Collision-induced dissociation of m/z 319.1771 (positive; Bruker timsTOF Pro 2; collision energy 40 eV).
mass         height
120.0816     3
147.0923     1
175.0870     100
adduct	[M+H]+
candidate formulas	C16H22N4O3 (+2.0 ppm), C16H22F4N2 (-6.6 ppm), C9H19FN10O2 (+6.8 ppm); 23 CHNOPSFCl formulas within 10 ppm
formula	C16H22N4O3
smiles	COC1CC(C(N)=O)N(C(=O)c2ccc(N3CCCC3)nc2)C1
name	(2S,4S)-4-methoxy-1-[6-(pyrrolidin-1-yl)pyridine-3-carbonyl]pyrrolidine-2-carboxamide
